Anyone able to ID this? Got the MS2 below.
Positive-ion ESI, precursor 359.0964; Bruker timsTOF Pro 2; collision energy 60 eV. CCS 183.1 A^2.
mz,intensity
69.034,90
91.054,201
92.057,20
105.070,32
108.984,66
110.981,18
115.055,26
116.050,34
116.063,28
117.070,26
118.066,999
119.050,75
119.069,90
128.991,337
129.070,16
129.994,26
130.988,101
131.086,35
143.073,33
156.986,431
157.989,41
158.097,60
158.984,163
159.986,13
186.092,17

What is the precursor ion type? [M+H]+. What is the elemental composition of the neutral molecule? C19H16ClFN2O2. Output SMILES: Cc1ccc(-c2nc(CCNC(=O)c3cccc(Cl)c3F)co2)cc1. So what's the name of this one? 3-chloro-2-fluoro-N-{2-[2-(4-methylphenyl)-1,3-oxazol-4-yl]ethyl}benzamide.
